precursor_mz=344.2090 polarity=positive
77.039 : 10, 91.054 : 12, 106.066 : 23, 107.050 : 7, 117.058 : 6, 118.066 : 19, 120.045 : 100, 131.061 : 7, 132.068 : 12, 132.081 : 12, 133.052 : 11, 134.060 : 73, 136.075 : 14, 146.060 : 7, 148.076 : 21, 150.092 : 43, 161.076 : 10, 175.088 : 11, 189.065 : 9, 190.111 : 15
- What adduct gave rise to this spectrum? [M+H]+
- What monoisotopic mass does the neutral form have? 343.2008
- Which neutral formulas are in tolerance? C18H25N5O2 (+2.6 ppm), C14H30FNO7 (+3.2 ppm), C12H30ClN5O4 (+9.0 ppm); 28 CHNOPSFCl formulas within 10 ppm
- Composition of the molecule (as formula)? C18H25N5O2
- What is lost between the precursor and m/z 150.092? C9H14N4O
- Name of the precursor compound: 1-[4-(2-methoxyphenyl)piperazin-1-yl]-3-methyl-2-(1H-1,2,4-triazol-1-yl)butan-1-one
- Canonical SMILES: COc1ccccc1N1CCN(C(=O)C(C(C)C)n2cncn2)CC1
- Instrument: Bruker timsTOF Pro 2
- Energy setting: 60 eV
- CCS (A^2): 181.6
